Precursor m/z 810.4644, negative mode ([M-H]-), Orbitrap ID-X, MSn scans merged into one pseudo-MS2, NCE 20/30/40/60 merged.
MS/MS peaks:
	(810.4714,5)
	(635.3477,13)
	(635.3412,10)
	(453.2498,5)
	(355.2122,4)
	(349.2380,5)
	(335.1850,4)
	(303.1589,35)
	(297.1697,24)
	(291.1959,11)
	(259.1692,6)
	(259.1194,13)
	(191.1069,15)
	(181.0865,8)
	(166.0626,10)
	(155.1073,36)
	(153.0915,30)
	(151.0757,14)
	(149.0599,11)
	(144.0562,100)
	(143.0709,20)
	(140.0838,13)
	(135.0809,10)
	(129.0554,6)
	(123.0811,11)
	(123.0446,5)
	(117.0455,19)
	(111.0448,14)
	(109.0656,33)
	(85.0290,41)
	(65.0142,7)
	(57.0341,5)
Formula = C43H65N5O10
Class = Carbohydrates and carbohydrate conjugates
Groups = lactone; ketone; alcohol; methoxy; tertiary amine; carbamate; pyridine
Smiles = CCC1OC(=O)C(C)C(=O)C(C)C(OC2OC(C)CC(N(C)C)C2O)C(C)(OC)CC(C)C(=O)C(C)C2N(CCCCn3cnc(-c4cccnc4)c3)C(=O)OC12C
Name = Telithromycin
